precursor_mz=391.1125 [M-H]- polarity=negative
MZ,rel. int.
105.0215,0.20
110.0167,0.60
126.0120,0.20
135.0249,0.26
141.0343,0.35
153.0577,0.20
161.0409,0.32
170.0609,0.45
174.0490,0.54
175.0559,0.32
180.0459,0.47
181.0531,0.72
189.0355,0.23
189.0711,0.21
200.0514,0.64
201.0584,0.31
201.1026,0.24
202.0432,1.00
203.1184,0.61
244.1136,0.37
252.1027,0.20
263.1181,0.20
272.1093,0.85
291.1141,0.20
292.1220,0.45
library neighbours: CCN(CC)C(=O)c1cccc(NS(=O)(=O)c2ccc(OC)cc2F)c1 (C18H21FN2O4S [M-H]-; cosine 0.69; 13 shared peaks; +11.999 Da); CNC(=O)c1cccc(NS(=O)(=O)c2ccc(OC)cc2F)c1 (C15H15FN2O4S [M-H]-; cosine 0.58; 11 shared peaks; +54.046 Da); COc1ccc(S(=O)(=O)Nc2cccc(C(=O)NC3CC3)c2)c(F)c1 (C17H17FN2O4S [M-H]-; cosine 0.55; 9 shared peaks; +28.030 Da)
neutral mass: 392.1206
formula: C19H21FN2O4S
precursor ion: C19H20FN2O4S-
smiles: COc1ccc(S(=O)(=O)Nc2cccc(C(=O)N3CCCCC3)c2)c(F)c1
instrument: Bruker timsTOF Pro 2
collision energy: 60 eV
ccs: 191.1
